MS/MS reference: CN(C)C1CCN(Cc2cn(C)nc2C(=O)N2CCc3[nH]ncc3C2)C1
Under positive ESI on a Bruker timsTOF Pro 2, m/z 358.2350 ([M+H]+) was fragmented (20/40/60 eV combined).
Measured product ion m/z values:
107.061 2 [C6H7N2+]; 109.040 2 [C5H5N2O+]; 109.076 3 [C6H9N2+]; 123.056 100 [C6H7N2O+]; 150.067 3 [C7H8N3O+]; 162.067 3 [C8H8N3O+]; 201.078 17 [C10H9N4O+]; 215.093 10 [C11H11N4O+]; 244.120 26 [C12H14N5O+]; 358.236 94 [C18H28N7O+]
CCS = 191.0
